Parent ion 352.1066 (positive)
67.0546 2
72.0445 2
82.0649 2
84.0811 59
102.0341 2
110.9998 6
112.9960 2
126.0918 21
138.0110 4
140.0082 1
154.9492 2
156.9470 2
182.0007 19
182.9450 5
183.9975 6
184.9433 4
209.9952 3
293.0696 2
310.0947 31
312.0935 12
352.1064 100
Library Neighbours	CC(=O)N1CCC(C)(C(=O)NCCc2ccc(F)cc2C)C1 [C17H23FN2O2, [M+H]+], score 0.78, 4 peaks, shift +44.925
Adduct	[M+H]+
Neutral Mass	351.0986
Formula	C16H18ClN3O4
Precursor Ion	C16H19ClN3O4+
Fragments	310.0947 C14H17ClN3O3+; 182.0007 C8H5ClNO2+; 138.0110 C7H5ClN+; 126.0918 C7H12NO+; 84.0811 C5H10N+
Neutral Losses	C2H2O (ketene) to 310.0947
Smiles	CC(=O)N1CCC(NC(=O)Cn2c(=O)oc3cc(Cl)ccc32)CC1
Instrument	Bruker timsTOF Pro 2
Collision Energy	stepped 20/40/60 eV
Ccs	176.5
